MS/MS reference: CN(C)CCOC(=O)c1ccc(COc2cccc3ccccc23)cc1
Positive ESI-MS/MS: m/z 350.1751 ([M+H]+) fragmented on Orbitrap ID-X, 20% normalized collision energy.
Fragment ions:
High [> 30 %] | 72.081 [C4H10N+] 350.175 [C22H24NO3+] 207.125 [C12H17NO2+]
Mid [5–30 %] | 305.118 [C20H17O3+] 162.067 [C10H10O2+] 261.091 [C18H13O2+]
Low [≤ 5 %] | 233.096 [C17H13O+]
